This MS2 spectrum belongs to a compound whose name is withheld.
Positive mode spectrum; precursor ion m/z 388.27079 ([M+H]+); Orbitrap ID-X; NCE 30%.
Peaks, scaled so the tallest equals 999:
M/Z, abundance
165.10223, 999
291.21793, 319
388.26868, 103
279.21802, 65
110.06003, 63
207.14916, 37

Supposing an [M+H]+ ion, M works out to 388.27079 - 1.0073 = 387.2635 Da.
Filtering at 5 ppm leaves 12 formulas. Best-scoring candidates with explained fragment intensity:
C21H33N5O2 +0.2 ppm, 100%
C16H34ClN9 +2.4 ppm, 96%
C19H38N3O3P -4.0 ppm, 100%
Candidate C21H33N5O2 preferred (+0.2 ppm, RDBE 8); candidates such as C19H38N3O3P achieve the same coverage only with more heteroatom kinds.
Observed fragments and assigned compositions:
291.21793 C16H27N4O+, loss of C5H7NO
279.21802 C15H27N4O+, loss of C6H7NO
207.14916 C12H19N2O+, loss of C9H15N3O
165.10223 C9H13N2O+, loss of C12H21N3O
110.06003 C6H8NO+, loss of C15H26N4O
Substructures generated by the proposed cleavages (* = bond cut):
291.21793 *CN1CCC(CNC(=O)c2cn(C)nc2C(C)(C)C)CC1
279.21802 *N1CCC(CNC(=O)c2cn(C)nc2C(C)(C)C)CC1
207.14916 *CC1CCN(Cc2nc(C)c(C)o2)CC1
165.10223 *C(=O)c1cn(C)nc1C(C)(C)C
Note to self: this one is Cc1nc(CN2CCC(CNC(=O)c3cn(C)nc3C(C)(C)C)CC2)oc1C, C21H33N5O2.
